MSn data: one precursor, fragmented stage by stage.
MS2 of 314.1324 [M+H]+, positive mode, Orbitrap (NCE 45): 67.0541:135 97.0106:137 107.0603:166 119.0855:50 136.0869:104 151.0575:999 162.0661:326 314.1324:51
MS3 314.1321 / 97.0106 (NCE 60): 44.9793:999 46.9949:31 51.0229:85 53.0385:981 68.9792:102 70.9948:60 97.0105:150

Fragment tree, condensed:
C17H20N3OS+, minus C12H15N3O gives C5H5S+
FORMULA: C17H19N3OS
SMILES: C1CN(C(=O)C2(c3cccs3)CCCC2)Cc2cncnc21
